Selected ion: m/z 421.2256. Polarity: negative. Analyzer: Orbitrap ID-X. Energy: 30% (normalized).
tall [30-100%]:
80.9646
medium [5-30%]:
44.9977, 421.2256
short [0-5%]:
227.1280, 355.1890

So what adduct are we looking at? [M-H]-. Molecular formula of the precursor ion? C20H37O7S-. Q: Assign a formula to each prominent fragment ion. 80.9646 HO3S-; 44.9977 CHO2-. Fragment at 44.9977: CHO2-. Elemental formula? C20H38O7S. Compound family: Fatty Acyls / Fatty acid esters. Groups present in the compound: ester; sulfonic acid. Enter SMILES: CCCCC(CC)COC(=O)CC(C(=O)OCC(CC)CCCC)S(=O)(=O)O. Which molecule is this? Docusate.
